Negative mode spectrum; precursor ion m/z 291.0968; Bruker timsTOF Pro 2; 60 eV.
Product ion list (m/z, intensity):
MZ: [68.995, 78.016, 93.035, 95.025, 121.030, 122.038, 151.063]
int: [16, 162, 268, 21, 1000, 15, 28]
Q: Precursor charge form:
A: [M-H]-
Q: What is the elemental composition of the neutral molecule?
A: C12H15F3N2O3
Q: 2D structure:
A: COc1ccc(CN(C)C(=O)NCC(F)(F)F)cc1O
